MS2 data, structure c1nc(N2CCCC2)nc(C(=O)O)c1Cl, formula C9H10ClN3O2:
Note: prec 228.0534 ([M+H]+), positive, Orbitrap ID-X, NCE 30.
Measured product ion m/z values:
n | m/z | I | Annotation
1 | 87.9947 | 0.382 | 
2 | 97.0759 | 0.123 | 
3 | 140.0010 | 0.045 | C5H3ClN3+
4 | 182.0480 | 1.000 | C8H9ClN3+
5 | 184.0636 | 0.157 | C8H11ClN3+
6 | 228.0536 | 0.097 | C9H11ClN3O2+
